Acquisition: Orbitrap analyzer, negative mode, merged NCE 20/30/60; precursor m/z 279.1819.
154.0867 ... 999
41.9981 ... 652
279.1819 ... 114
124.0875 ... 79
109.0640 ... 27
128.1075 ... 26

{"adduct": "[M-H]-", "candidate_formulas": "C9H25ClN8 (+0.4 ppm), C13H28O6 (+2.1 ppm), C14H24N4O2 (-2.7 ppm)", "formula": "C14H24N4O2", "fragments": "154.0867 C8H12NO2-; 124.0875 C6H10N3-; 41.9981 CNO-", "diagnostic_ions": "41.9981 = cyanate", "rdbe": "5", "smiles": "CCc1nn(C)cc1NC(=O)NCC1(O)CCCCC1"}
